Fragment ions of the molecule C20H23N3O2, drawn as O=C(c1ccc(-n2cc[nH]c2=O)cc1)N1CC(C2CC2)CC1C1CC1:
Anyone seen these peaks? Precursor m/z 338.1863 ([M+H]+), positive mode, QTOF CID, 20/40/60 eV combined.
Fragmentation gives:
mz,intensity,formula
187.051,100,C10H7N2O2+
338.187,53,C20H24N3O2+
159.056,22,C9H7N2O+
116.050,13,C8H6N+
131.061,13,C8H7N2+
117.057,9,C8H7N+
104.050,5,C7H6N+
89.039,3,C7H5+
CCS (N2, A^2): 187.9
